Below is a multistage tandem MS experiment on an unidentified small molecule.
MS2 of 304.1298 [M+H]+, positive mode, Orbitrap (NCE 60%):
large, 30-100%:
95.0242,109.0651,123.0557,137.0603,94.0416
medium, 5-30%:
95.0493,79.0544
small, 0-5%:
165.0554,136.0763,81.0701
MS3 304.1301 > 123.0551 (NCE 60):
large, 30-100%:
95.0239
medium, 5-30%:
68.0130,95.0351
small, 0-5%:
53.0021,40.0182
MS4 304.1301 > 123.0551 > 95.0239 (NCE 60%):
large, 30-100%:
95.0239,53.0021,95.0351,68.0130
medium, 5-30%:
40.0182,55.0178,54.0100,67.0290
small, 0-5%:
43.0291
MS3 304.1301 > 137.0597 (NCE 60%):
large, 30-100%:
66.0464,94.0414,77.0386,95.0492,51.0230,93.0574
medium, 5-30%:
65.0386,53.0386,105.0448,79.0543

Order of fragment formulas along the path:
C15H18N3O4+ -(C9H11NO3)-> C6H7N2O+ -(C2H4)-> C4H3N2O+
C15H18N3O4+ -(C7H9N3O2)-> C8H9O2+
{"formula": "C15H17N3O4", "smiles": "CCn1cc(C(=O)NC(C(=O)O)c2ccc(OC)cc2)cn1"}
